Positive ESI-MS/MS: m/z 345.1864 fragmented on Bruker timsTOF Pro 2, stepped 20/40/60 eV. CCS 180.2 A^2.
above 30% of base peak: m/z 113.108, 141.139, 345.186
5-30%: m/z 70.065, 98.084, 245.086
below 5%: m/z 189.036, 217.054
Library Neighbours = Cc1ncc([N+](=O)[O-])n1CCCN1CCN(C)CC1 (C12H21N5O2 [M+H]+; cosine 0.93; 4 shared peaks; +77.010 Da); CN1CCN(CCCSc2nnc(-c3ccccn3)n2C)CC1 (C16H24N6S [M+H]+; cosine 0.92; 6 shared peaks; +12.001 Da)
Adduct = [M+H]+
Neutral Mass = 344.1783
Formula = C17H24N6S
Rdbe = 9
Smiles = CN1CCN(CCCSc2nnc3n(C)c4ccccc4n23)CC1
